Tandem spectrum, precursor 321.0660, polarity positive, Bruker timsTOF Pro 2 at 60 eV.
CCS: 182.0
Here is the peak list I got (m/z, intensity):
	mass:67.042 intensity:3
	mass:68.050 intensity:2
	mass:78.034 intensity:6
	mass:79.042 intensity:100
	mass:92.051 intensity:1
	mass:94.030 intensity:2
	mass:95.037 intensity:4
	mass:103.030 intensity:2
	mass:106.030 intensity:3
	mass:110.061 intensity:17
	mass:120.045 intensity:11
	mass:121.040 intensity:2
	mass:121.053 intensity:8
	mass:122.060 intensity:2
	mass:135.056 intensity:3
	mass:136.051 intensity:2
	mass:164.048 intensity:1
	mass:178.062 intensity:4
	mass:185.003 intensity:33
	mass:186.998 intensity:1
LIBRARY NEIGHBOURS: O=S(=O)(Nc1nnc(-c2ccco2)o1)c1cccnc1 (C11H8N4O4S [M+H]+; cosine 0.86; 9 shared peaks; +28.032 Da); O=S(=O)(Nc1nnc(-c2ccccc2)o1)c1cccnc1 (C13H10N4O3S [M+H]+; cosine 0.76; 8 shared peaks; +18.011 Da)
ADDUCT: [M+H]+
FORMULA: C13H12N4O4S
FRAGMENTS: 178.062 C8H8N3O2+, 79.042 C5H5N+, 78.034 C5H4N+
RDBE: 10
SMILES: Cc1cc(-c2nnc(NS(=O)(=O)c3cccnc3)o2)c(C)o1
